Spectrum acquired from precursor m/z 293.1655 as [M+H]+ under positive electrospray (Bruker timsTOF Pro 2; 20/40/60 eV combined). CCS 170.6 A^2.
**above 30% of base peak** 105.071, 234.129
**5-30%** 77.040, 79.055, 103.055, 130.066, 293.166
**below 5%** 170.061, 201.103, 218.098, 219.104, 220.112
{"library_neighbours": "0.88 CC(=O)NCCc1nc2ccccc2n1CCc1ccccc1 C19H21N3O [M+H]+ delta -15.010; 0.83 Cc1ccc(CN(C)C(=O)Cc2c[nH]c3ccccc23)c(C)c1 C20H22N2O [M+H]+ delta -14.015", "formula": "C19H20N2O", "fragments": "201.103 C12H13N2O+; 130.066 C9H8N+; 105.071 C8H9+; 103.055 C8H7+; 79.055 C6H7+; 77.040 C6H5+", "groups": "amide; benzene ring; indole", "smiles": "Cc1ccccc1CN(C)C(=O)Cc1c[nH]c2ccccc12"}
